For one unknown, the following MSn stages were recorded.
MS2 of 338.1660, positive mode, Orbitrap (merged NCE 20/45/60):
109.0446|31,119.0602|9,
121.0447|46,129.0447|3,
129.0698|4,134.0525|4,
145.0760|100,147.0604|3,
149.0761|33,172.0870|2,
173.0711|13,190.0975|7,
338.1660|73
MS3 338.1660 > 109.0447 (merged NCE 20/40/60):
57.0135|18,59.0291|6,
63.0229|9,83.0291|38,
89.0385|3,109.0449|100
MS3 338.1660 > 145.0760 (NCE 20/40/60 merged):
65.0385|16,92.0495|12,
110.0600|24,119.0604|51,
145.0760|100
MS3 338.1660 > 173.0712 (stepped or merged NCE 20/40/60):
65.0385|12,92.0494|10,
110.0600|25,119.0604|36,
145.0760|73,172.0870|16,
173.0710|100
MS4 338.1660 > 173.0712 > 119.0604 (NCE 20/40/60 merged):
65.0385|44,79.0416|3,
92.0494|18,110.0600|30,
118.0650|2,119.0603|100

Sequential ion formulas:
C20H21FN3O+ -(C13H15N3O)-> C7H6F+
C20H21FN3O+ -(C11H12FNO)-> C9H9N2+
C20H21FN3O+ -(C10H12FN)-> C10H9N2O+ -(C3H2O)-> C7H7N2+
Adduct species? [M+H]+. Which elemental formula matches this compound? C20H20FN3O. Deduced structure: Cc1cccn2c(CC(=O)NCC3(c4ccc(F)cc4)CC3)cnc12.
